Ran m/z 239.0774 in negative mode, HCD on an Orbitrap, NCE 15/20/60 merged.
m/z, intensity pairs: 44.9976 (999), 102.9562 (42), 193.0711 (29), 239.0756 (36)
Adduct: [M+HCOO]-
Candidate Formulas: C7H14O6 (+0.8 ppm), C8H18OS2 (-3.7 ppm)
Formula: C7H14O6
Np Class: Carbohydrates > Polyols
Smiles: COC1C(O)C(O)C(O)C(O)C1O
Name: L-Quebrachitol
Reported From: Glycine max, Medicago sativa, Viscum album and others
